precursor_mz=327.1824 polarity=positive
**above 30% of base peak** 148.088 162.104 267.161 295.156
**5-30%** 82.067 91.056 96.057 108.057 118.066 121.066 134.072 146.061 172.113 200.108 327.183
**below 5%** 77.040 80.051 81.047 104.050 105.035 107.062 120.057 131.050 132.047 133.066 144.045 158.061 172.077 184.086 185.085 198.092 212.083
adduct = [M+H]+
formula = C18H22N4O2
fragments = 295.156 C17H19N4O+; 267.161 C16H19N4+; 200.108 C13H14NO+; 162.104 C9H12N3+; 148.088 C8H10N3+
neutral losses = CH4O (methanol) to 295.156
smiles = COC(C(=O)N1CCC(Nc2cccnn2)CC1)c1ccccc1
instrument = Bruker timsTOF Pro 2
collision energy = 20/40/60 eV combined
ccs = 170.9
